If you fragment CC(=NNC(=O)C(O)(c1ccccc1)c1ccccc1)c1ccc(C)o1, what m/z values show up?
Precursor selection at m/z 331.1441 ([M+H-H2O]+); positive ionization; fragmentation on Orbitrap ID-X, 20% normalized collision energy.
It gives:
ABUNDANT (over 30%): m/z 122.0597 180.0806 208.0755 303.1493 331.1440
LESS ABUNDANT (5 to 30%): m/z 123.0674 124.0754 137.0704 149.0704 209.0838 221.1070 249.1020 261.1383 286.1227 289.1337
LOW ABUNDANCE (up to 5%): m/z 80.0492 247.1114
